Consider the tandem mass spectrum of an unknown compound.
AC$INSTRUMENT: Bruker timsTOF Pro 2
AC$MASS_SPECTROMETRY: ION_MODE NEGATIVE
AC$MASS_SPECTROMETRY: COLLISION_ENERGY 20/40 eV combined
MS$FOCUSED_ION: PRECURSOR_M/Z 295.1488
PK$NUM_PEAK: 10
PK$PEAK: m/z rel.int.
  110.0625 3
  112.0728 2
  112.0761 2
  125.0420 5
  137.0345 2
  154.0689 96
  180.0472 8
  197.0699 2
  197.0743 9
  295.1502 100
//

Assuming [M-H]-, subtracting the adduct gives 295.1488 + 1.0073 = 296.1561 Da for the neutral.
Of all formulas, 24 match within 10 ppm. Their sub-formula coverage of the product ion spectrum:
C15H24N2O2S +0.8 ppm, 97%
C12H22F2N2O4 +4.4 ppm, 95%
C8H21FN8OS +6.0 ppm, 95%
C15H21FN2O3 +8.3 ppm, 97%
C11H20N8S +9.8 ppm, 97%
Although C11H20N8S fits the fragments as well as C15H24N2O2S does, the formula is C15H24N2O2S (+0.8 ppm, RDBE 5).
My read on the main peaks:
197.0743 C9H13N2OS-, loss of C6H10O
180.0472 C9H10NOS-, loss of C6H13NO
154.0689 C8H12NS-, loss of C7H11NO2
125.0420 C7H9S-, loss of C8H14N2O2
110.0625 C6H8NO-, loss of C9H15NOS
Each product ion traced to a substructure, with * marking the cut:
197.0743 *NC(=O)NCC(C)Cc1cccs1
180.0472 *C(=O)NCC(C)Cc1cccs1
154.0689 *NCC(C)Cc1cccs1
125.0420 *C(C)Cc1cccs1
Candidate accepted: c1(CC(C)CNC(=O)NC2CCC(O)CC2)cccs1, C15H24N2O2S.
